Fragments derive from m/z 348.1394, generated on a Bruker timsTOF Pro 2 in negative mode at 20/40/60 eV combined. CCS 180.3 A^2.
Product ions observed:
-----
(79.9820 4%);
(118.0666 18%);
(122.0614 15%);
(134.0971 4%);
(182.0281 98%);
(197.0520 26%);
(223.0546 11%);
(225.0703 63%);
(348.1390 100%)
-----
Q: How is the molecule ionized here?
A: [M-H]-
Q: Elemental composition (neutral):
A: C17H23N3O3S
Q: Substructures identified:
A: secondary amine; sulfonamide; benzene ring
Q: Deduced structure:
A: CCC(NCc1noc2c1CCCC2)c1cccc(S(N)(=O)=O)c1
